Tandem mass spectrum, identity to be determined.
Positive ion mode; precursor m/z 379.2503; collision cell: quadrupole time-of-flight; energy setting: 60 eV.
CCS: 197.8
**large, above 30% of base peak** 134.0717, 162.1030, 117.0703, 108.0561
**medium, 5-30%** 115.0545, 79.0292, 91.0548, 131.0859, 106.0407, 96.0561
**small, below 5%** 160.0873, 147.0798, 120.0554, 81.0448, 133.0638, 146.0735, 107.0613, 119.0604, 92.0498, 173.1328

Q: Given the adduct [M+H]+, what is the neutral mass? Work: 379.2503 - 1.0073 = 378.2430 Da.
Formula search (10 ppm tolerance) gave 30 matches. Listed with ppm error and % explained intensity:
C20H31FN4O2 -0.2 ppm, 100%
C21H35N2O2P -1.6 ppm, 100%
C23H30N4O +2.8 ppm, 100%
C16H27FN10 +6.9 ppm, 100%
Tied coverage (C23H30N4O / C16H27FN10). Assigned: C23H30N4O | +2.8 ppm | RDBE 11
What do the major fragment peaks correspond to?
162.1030 C9H12N3+, loss of C14H19NO
134.0717 C7H8N3+, loss of C16H23NO
131.0859 C10H11+, loss of C13H20N4O
117.0703 C9H9+, loss of C14H22N4O
115.0545 C9H7+, loss of C14H24N4O
108.0561 C5H6N3+, loss of C18H25NO
106.0407 C5H4N3+, loss of C18H27NO
96.0561 C4H6N3+, loss of C19H25NO
79.0292 C4H3N2+, loss of C19H28N2O
Annotated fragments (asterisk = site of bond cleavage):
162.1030 *C1CCCN(c2ncccn2)C1
131.0859 *c1ccc(C(C)(C)C)cc1
115.0545 *c1ccc(C2(*)CC2)cc1
96.0561 *N(*)c1ncccn1
ID: CC(C)(C)c1ccc(C2(C(=O)NC3CCCN(c4ncccn4)C3)CC2)cc1  FORMULA: C23H30N4O
